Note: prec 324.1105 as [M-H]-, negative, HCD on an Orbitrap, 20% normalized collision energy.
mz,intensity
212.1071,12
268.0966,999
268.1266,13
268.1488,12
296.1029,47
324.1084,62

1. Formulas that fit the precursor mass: C10H20ClF4N3O2 (-0.7 ppm), C16H15N5O3 (+0.9 ppm), C15H19NO7 (+5.0 ppm); 24 CHNOPSFCl formulas within 5 ppm
2. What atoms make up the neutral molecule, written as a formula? C16H15N5O3
3. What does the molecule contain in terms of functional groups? ketone, benzene ring, pyridine
4. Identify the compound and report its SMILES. CC1n2c(=O)c(C(=O)c3nn[nH]n3)c(O)c3cccc(c32)C1(C)C
